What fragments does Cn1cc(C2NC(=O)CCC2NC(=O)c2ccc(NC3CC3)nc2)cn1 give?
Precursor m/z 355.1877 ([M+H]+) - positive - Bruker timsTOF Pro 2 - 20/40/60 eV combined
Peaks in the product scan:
78.034:4 106.065:8 118.053:11 133.076:14 134.060:7 161.072:100 177.114:18
